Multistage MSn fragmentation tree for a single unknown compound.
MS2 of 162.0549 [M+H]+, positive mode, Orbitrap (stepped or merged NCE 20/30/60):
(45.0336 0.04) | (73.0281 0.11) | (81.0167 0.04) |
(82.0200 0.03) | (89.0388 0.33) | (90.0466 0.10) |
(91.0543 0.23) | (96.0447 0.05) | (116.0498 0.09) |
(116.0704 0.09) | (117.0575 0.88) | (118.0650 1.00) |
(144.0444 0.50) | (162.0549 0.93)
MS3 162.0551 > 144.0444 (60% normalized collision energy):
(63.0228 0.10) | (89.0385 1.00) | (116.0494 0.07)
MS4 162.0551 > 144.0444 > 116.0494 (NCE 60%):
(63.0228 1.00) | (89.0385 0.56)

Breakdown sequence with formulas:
C9H8NO2+ -(H2O)-> C9H6NO+ -(CO)-> C8H6N+
{"formula": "C9H7NO2", "name": "Indolizine-1-carboxylic acid", "smiles": "O=C(O)c1ccn2ccccc12"}
